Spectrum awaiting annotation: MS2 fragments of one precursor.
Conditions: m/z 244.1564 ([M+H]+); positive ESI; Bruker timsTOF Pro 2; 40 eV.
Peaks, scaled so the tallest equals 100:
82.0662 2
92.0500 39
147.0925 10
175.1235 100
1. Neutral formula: C13H17N5
2. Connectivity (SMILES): c1cc(CN2CCCCC2c2nc[nH]n2)ccn1
3. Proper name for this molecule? 4-{[2-(1H-1,2,4-triazol-3-yl)piperidin-1-yl]methyl}pyridine
